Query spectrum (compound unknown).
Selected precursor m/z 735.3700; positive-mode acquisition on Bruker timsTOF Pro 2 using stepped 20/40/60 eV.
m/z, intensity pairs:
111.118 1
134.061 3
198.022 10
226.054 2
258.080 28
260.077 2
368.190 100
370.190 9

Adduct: [2M+H]+
Neutral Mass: 367.1817
Precursor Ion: C38H59N2O8S2+
Fragments: 368.190 C19H30NO4S+; 258.080 C11H16NO4S+; 198.022 C8H8NO3S+
Formula: C19H29NO4S
Rdbe: 6
Groups: amide; sulfone; methoxy; benzene ring
Smiles: COCCS(=O)(=O)c1ccc(C(=O)N(C)C2CCC(C)(C)CC2)cc1
